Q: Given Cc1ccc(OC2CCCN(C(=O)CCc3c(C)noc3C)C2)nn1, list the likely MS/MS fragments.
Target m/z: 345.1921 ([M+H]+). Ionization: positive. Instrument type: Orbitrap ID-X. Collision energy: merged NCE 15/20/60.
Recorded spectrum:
msms = {56.0492: (7, "C3H6N+"), 68.0491: (4, "C4H6N+"), 84.0803: (96, "C5H10N+"), 110.0597: (11, "C6H8NO+"), 235.1440: (100, "C13H19N2O2+"), 345.1894: 3}
